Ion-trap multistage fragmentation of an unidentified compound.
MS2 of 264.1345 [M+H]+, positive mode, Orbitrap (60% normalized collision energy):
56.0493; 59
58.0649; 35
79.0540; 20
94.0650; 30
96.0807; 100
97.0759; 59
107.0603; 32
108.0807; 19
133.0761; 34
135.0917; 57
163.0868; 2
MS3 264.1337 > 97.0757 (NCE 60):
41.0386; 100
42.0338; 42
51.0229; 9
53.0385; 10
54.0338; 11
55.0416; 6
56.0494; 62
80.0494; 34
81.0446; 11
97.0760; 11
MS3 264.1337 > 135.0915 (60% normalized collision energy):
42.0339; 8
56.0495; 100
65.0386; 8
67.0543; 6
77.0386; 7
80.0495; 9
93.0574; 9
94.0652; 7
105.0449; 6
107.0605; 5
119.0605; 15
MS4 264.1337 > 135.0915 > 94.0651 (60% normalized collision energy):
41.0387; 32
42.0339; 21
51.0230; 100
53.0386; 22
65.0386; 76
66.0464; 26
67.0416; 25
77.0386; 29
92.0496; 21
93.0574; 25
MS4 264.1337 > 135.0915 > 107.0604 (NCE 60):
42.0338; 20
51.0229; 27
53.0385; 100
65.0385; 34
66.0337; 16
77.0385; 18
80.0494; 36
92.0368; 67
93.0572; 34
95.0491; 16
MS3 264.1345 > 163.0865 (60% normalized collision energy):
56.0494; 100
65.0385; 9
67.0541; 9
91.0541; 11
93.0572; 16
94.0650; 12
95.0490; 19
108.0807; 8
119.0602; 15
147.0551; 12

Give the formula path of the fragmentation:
C13H18N3O3+ -(C8H9NO3)-> C5H9N2+
C13H18N3O3+ -(C5H7NO3)-> C8H11N2+ -(C2H3N)-> C6H8N+
C13H18N3O3+ -(C5H7NO3)-> C8H11N2+ -(C2H4)-> C6H7N2+
C13H18N3O3+ -(C4H7NO2)-> C9H11N2O+
{"formula": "C13H17N3O3", "smiles": "Cc1c(C2C(C(=O)O)CC(=O)N2C2CC2)cnn1C"}
